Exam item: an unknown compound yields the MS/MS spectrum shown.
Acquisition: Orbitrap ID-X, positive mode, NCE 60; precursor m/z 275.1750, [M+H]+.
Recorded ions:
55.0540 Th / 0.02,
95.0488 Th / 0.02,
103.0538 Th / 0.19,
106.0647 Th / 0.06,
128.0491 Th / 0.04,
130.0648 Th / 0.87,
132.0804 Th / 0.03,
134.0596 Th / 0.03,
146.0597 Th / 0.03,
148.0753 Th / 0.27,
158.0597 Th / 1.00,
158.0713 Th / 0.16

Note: [M+H]+ assumed; M = 275.1750 - 1.0073 = 274.1677 Da.
For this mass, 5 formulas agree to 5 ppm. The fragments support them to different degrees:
C16H22N2O2 -1.5 ppm, 94%
C11H22F4N2O +3.3 ppm, 6%
C9H19FN8O +4.2 ppm, 41%
The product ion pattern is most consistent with C16H22N2O2 (mass error -1.5 ppm, RDBE 7).
Proposed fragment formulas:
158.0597 C10H8NO+, loss of C6H15NO
146.0597 C9H8NO+, loss of C7H15NO
132.0804 C9H10N+, loss of C7H13NO2
130.0648 C9H8N+, loss of C7H15NO2
128.0491 C9H6N+, loss of C7H17NO2
106.0647 C7H8N+, loss of C9H15NO2
Compound: c1c(C(=O)NC(CO)C(C)CC)ccc2ccn(C)c12; Formula: C16H22N2O2
